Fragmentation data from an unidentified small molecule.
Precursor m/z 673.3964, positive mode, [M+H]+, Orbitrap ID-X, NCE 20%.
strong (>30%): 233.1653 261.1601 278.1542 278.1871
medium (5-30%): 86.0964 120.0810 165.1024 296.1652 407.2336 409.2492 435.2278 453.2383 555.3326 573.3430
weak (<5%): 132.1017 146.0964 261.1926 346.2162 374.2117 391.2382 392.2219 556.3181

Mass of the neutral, [M+H]+ basis: 673.3964 - 1.0073 = 672.3891 Da
230 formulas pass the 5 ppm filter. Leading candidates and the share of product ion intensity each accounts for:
C32H52N10O4S -0.4 ppm, 95%
C39H52N4O6 +0.7 ppm, 98%
C34H55F3N4O4S -0.7 ppm, 76%
Final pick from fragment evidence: C39H52N4O6, at +0.7 ppm, RDBE 16.
What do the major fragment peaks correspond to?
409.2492 C25H33N2O3+, loss of C14H20N2O3
278.1871 C15H24N3O2+, loss of C24H29NO4
278.1542 C19H20NO+, loss of C20H33N3O5
261.1601 C15H21N2O2+, loss of C24H32N2O4
233.1653 C14H21N2O+, loss of C25H32N2O5
To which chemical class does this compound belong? Organic acids and derivatives > Peptidomimetics > Hybrid peptides
Record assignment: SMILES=CC(C)CC(NC(=O)C(Cc1ccccc1)CC(O)C(Cc1ccccc1)NC(=O)OC(C)(C)C)C(=O)NC(Cc1ccccc1)C(N)=O; formula=C39H52N4O6
